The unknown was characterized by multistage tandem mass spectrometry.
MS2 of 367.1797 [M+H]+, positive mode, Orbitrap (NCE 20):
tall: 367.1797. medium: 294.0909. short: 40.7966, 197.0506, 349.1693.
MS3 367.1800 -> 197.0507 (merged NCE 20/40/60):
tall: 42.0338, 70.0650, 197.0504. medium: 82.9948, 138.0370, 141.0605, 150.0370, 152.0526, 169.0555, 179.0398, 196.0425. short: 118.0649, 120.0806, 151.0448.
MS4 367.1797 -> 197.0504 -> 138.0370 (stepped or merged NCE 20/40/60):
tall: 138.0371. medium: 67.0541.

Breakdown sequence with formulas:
C17H27N4O3S+ -(C8H16N3O)-> C9H11NO2S+ -(C2H3O2)-> C7H8NS+
Which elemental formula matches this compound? C17H26N4O3S. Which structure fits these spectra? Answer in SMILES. CCn1c(C)c(-c2nc(C3CC3)no2)c(S(=O)(=O)NCC(C)C)c1C. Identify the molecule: 4-(3-CYCLOPROPYL-1,2,4-OXADIAZOL-5-YL)-1-ETHYL-2,5-DIMETHYL-N-(2-METHYLPROPYL)-1H-PYRROLE-3-SULFONAMIDE.
